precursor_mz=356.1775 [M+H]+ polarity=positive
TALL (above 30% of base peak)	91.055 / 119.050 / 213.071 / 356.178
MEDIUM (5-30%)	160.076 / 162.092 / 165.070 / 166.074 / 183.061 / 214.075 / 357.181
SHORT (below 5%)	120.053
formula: C20H22FN3O2
smiles: CN(C)Cc1cccc(C(=O)N2CCNC(=O)C2c2ccccc2F)c1
instrument: Bruker timsTOF Pro 2
collision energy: 20/40/60 eV combined
ccs: 178.7
